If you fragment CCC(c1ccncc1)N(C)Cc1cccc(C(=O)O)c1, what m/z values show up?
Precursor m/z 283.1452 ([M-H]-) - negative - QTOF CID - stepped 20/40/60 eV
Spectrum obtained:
78.0357[33];104.0508[58];118.0658[29];120.0817[346];239.1556[655]
283.1462[999]
